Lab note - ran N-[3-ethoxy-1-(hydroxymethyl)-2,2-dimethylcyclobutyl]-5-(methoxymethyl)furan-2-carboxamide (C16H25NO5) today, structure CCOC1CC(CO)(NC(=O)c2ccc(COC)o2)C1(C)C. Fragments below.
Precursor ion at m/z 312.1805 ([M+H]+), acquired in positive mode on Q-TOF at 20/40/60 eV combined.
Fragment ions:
83.087(7%) C6H11+
93.071(13%) C7H9+
110.097(11%) C7H12N+
111.045(45%) C6H7O2+
111.081(33%) C7H11O+
124.040(38%) C6H6NO2+
139.040(100%) C7H7O3+
156.066(45%) C7H10NO3+
198.077(14%) C9H12NO4+
248.129(47%) C14H18NO3+
266.139(11%) C14H20NO4+
312.181(39%) C16H26NO5+
